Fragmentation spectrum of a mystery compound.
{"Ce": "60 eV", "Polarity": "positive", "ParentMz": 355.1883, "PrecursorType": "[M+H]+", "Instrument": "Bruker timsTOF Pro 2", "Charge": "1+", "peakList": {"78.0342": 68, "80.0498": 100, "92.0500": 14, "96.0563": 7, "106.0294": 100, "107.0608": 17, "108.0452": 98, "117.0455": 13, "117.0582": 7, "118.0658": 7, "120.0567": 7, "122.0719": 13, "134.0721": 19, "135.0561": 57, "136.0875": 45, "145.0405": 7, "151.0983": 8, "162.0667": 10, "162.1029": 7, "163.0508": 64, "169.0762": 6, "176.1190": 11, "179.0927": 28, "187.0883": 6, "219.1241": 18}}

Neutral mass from [M+H]+: 355.1883 - 1.0073 = 354.1810 Da.
Formula: C18H22N6O2, +1.7 ppm, RDBE 11 (one of 52 candidates at 10 ppm).
Annotated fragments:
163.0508 C8H7N2O2+, loss of C10H16N4
108.0452 C6H6NO+, loss of C12H17N5O
106.0294 C6H4NO+, loss of C12H19N5O
80.0498 C5H6N+, loss of C13H17N5O2
78.0342 C5H4N+, loss of C13H19N5O2
Conclusion: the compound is CNC(=O)c1ccc(C(=O)N2CCCC(c3nncn3C3CC3)C2)cn1, formula C18H22N6O2.
